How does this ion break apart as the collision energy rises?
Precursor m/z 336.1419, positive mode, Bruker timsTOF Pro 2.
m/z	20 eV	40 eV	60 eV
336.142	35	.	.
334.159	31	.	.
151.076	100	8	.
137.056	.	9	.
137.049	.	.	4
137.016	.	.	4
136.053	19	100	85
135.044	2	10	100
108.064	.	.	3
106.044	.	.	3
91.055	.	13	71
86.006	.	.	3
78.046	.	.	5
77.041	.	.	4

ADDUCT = [M+Na]+
FRAGMENTS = 91.055 C7H7+
FORMULA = C16H19N5O2
NAME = 2-{2-[(3S,4S)-3-methoxy-4-(1H-1,2,3-triazol-4-yl)pyrrolidin-1-yl]ethoxy}benzonitrile
SMILES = COC1CN(CCOc2ccccc2C#N)CC1c1c[nH]nn1
